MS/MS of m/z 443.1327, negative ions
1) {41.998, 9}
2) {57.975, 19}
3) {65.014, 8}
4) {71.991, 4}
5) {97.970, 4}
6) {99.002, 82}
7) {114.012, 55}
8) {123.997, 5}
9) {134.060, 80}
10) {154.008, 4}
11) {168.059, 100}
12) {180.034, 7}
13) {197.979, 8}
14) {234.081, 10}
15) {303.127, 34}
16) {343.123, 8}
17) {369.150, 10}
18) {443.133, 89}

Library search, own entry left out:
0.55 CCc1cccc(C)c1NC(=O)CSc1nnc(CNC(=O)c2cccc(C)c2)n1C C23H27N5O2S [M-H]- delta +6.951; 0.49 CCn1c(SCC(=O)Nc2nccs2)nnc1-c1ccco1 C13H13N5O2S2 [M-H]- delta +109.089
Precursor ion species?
[M-H]-
Predicted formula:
C20H24N6O2S2
Assign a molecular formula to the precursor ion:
C20H23N6O2S2-
Which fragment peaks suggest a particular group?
41.998 = cyanate
Degrees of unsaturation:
12
Notes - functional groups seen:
amide; thioether; benzene ring; thiazole
Molecular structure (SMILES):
c1cc(C)cc(C(=O)NC(c2nnc(SCC(=O)Nc3nccs3)n2C)C(C)C)c1
Instrument:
Orbitrap ID-X
Collision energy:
NCE 20/45/60 merged
